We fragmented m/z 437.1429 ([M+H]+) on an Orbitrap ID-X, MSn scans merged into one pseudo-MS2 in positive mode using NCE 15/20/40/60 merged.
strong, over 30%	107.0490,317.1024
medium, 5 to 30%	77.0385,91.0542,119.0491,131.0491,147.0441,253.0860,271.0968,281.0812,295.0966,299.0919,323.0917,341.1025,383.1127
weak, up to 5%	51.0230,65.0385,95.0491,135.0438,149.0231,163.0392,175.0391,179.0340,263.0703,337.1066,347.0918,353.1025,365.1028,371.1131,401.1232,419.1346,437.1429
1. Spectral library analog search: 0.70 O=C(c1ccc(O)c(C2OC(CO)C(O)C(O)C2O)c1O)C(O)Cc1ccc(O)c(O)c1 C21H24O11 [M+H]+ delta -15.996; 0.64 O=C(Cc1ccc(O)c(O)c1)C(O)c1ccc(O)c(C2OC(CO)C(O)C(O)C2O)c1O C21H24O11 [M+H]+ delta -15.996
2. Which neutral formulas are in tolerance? C12H23F3N6O6S (+1.0 ppm), C12H30Cl2N8OS2 (-1.1 ppm), C21H24O10 (-3.0 ppm), C12H26FN4O10P (-3.3 ppm), C9H22ClF5N8O4 (-3.8 ppm); 128 CHNOPSFCl formulas within 5 ppm
3. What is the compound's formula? C21H24O10
4. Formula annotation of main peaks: 341.1025 C19H17O6+; 323.0917 C19H15O5+; 317.1024 C17H17O6+; 299.0919 C17H15O5+; 281.0812 C17H13O4+; 147.0441 C9H7O2+; 119.0491 C8H7O+; 107.0490 C7H7O+
5. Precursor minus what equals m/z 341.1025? C2H8O4
6. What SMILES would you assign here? O=C(c1ccc(O)c(C2OC(CO)C(O)C(O)C2O)c1O)C(O)Cc1ccc(O)cc1
7. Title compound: Coatlin A
8. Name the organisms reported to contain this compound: Pterocarpus marsupium, Crotalaria trichotoma
